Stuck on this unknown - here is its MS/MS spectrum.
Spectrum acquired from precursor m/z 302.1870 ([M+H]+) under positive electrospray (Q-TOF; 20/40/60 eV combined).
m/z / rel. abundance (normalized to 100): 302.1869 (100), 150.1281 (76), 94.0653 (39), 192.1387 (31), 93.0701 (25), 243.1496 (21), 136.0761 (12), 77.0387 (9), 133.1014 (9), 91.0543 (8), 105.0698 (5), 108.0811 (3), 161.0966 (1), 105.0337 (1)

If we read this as [M+H]+, the neutral should be 302.1870 - 1.0073 = 301.1797 Da.
Formula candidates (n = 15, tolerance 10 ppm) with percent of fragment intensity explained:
C14H24FN3O3 -1.5 ppm, 90%
C17H23N3O2 +2.3 ppm, 100%
C10H20FN9O +7.4 ppm, 100%
Tie-break: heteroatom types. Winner C17H23N3O2 (+2.3 ppm, RDBE 8); runner-up C10H20FN9O needs more element kinds.
Going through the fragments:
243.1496 C15H19N2O+, loss of C2H5NO
192.1387 C12H18NO+, loss of C5H6N2O
150.1281 C10H16N+, loss of C7H8N2O2
136.0761 C8H10NO+, loss of C9H14N2O
133.1014 C10H13+, loss of C7H11N3O2
108.0811 C7H10N+, loss of C10H14N2O2
Cleaved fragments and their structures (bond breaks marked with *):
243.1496 *C12CC3CC(C1)CC(c1nc(C4CC4)no1)(C3)C2
192.1387 *C12CC3CC(C1)CC(NC(C)=O)(C3)C2
150.1281 *NC12CC3CC(CC(*)(C3)C1)C2
133.1014 *C12CC3CC(C1)CC(*)(C3)C2
Best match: CC(=O)NC12CC3CC(C1)CC(c1nc(C4CC4)no1)(C3)C2 [C17H23N3O2]
